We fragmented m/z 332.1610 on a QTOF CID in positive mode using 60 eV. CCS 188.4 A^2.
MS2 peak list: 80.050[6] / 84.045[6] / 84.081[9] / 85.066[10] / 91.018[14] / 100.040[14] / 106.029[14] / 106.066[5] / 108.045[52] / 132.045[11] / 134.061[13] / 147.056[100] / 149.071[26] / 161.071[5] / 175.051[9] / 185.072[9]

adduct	[M+H]+
neutral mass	331.1532
precursor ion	C17H22N3O4+
fragments	149.071 C8H9N2O+, 147.056 C8H7N2O+, 108.045 C6H6NO+
formula	C17H21N3O4
rdbe	9
groups	amide, benzene ring
smiles	Cc1nc2cc(NC(=O)CCC(=O)NCC3CCCO3)ccc2o1
